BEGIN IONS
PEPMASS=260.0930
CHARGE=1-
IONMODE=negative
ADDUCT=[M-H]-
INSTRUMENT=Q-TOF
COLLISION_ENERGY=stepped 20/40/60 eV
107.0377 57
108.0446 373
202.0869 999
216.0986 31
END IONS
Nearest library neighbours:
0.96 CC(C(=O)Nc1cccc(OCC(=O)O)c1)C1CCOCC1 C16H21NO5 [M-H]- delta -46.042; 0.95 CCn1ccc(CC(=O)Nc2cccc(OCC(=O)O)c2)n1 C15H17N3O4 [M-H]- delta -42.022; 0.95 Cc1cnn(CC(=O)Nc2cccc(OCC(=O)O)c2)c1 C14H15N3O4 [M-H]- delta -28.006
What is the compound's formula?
C14H15NO4
Write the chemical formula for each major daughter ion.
202.0869 C12H12NO2-; 108.0446 C6H6NO-; 107.0377 C6H5NO-
Compound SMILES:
O=C(O)COc1cccc(NC(=O)C2CC=CC2)c1
Name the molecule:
2-[3-(cyclopent-3-ene-1-amido)phenoxy]acetic acid
